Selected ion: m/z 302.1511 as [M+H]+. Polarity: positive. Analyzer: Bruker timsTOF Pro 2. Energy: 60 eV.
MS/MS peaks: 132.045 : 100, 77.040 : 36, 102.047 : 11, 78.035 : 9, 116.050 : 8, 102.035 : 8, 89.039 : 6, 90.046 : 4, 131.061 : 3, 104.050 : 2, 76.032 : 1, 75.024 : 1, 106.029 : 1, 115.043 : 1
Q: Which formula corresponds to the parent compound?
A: C16H19N3O3
Q: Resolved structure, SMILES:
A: COC(=O)C1CC1c1nc(-c2ccc(CN(C)C)cc2)no1
